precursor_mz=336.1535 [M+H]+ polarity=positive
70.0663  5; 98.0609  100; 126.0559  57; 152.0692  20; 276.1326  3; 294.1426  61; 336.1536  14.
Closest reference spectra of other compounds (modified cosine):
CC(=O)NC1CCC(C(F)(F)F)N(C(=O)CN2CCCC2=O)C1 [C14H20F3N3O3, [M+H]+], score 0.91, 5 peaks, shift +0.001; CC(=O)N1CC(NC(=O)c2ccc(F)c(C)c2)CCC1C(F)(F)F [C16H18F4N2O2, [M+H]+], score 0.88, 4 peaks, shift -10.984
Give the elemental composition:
C14H20F3N3O3
Formula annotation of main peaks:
294.1426 C12H19F3N3O2+; 152.0692 C6H9F3N+; 98.0609 C5H8NO+
Any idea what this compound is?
N-[1-acetyl-6-(trifluoromethyl)piperidin-3-yl]-2-(2-oxopyrrolidin-1-yl)acetamide
Report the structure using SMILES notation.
CC(=O)N1CC(NC(=O)CN2CCCC2=O)CCC1C(F)(F)F
Which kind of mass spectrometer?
Bruker timsTOF Pro 2
CE:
20/40/60 eV combined
Collision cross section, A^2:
171.9
